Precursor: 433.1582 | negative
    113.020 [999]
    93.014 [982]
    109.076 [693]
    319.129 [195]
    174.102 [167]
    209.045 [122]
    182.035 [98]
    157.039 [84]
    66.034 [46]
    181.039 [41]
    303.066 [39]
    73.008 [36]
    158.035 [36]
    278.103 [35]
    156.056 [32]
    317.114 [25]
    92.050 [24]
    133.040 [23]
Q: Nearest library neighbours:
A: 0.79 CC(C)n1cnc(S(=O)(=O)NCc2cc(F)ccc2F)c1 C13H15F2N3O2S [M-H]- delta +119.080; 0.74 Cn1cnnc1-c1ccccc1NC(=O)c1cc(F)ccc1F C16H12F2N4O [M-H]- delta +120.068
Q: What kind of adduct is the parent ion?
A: [M-H]-
Q: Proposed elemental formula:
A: C23H20F2N6O
Q: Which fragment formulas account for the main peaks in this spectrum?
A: 113.020 C6H3F2-, 109.076 C6H9N2-, 93.014 C6H2F-
Q: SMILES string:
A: Cc1nn(-c2ccc(Nc3ccc(NC(=O)c4c(F)cccc4F)cc3)nn2)c(C)c1C
Q: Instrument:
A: Orbitrap ID-X
Q: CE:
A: 60% (normalized)
